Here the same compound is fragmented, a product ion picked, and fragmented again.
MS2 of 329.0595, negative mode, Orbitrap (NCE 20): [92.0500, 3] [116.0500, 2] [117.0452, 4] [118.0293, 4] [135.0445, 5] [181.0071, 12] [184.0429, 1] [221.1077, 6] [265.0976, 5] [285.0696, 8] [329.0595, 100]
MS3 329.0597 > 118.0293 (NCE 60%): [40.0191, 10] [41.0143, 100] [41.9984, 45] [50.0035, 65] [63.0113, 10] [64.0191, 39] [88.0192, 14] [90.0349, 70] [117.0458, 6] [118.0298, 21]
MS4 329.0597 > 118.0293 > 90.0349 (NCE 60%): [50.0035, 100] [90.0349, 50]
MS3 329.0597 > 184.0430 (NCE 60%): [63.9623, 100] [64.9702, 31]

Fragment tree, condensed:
C16H13N2O4S- -(C8H3NO2)-> C8H10NO2S-
Adduct	[M-H]-
Formula	C16H14N2O4S
Smiles	N#Cc1ccccc1S(=O)(=O)NCCc1cccc(C(=O)O)c1
